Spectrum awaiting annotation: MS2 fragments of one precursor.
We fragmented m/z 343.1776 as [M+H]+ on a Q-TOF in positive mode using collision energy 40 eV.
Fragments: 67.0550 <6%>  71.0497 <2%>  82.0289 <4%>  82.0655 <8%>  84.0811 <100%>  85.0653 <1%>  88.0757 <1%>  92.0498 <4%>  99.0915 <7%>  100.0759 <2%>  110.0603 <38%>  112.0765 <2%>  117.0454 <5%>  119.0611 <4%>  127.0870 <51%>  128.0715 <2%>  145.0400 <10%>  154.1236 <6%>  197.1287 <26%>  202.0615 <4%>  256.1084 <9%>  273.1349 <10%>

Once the [M+H]+ adduct is accounted for, M = 343.1776 - 1.0073 = 342.1703 Da.
Accurate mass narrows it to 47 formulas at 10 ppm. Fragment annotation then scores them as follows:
C18H22N4O3 +3.3 ppm, 100%
C13H23ClN8O +5.8 ppm, 96%
C12H23N8O2P +6.3 ppm, 100%
C11H19FN10O2 +7.8 ppm, 99%
Tie-break: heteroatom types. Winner C18H22N4O3 (+3.3 ppm, RDBE 10); runner-up C12H23N8O2P needs more element kinds.
MS2 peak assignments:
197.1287 C10H17N2O2+, loss of C8H6N2O
145.0400 C8H5N2O+, loss of C10H18N2O2
127.0870 C6H11N2O+, loss of C12H12N2O2
110.0603 C6H8NO+, loss of C12H15N3O2
84.0811 C5H10N+, loss of C13H13N3O3; tetrahydropyridinium (piperidine type)
Solution: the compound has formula C18H22N4O3 and SMILES CC(C)C(=O)NC1CCCN(C(=O)C(=O)Nc2cccc(C#N)c2)C1.
